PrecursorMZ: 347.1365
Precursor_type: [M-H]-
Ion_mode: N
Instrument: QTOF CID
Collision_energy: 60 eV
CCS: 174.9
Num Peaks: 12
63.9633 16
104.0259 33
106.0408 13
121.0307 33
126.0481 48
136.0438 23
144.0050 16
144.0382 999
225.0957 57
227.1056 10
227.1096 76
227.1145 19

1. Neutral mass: 348.1432
2. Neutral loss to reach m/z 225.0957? C4H10O2S
3. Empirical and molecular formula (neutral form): C14H22F2N4O2S
4. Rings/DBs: 5
5. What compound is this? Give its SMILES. C(Nc1nccc(C(F)F)n1)C1CCN(S(=O)(=O)CCCC)C1
6. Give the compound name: N-{[1-(butane-1-sulfonyl)pyrrolidin-3-yl]methyl}-4-(difluoromethyl)pyrimidin-2-amine
